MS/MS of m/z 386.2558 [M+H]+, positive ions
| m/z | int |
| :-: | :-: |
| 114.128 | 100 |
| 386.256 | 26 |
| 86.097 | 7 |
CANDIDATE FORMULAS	C21H31N5O2 (+1.9 ppm), C18H35ClF3N3 (+3.5 ppm), C15H36ClN5O4 (+7.6 ppm); 31 CHNOPSFCl formulas within 10 ppm
FORMULA	C21H31N5O2
PRECURSOR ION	C21H32N5O2+
FRAGMENTS	114.128 C7H16N+, 86.097 C5H12N+
GROUPS	amide, methoxy, tertiary amine, pyridine, pyrrolidine, imidazole
SMILES	CCC(C(=O)N1CC(OC)CC1c1nc(-c2cccnc2)c[nH]1)N(CC)CC
INSTRUMENT	Bruker timsTOF Pro 2
COLLISION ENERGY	stepped 20/40/60 eV
CCS	190.0
